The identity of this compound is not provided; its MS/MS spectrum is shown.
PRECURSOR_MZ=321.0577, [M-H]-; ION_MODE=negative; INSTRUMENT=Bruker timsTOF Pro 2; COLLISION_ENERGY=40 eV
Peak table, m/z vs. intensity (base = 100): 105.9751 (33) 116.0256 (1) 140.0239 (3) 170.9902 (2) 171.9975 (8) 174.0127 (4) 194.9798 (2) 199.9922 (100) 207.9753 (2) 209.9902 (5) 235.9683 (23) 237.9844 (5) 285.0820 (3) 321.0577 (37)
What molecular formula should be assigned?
C14H15ClN4OS
Which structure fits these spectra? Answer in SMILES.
O=C(Nc1cnc(-c2ccc(Cl)s2)nc1)N1CCCCC1
Best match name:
N-[2-(5-chlorothiophen-2-yl)pyrimidin-5-yl]piperidine-1-carboxamide
